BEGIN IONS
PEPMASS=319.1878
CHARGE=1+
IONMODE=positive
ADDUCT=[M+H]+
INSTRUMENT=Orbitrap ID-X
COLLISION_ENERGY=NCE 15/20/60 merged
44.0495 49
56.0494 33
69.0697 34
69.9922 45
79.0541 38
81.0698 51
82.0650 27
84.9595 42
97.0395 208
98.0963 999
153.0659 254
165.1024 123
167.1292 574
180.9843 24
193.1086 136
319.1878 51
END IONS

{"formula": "C15H22N6O2", "groups": "urea, piperidine", "smiles": "CC(C)c1cc(NC(=O)N2CCC(Cn3ccnn3)CC2)no1"}
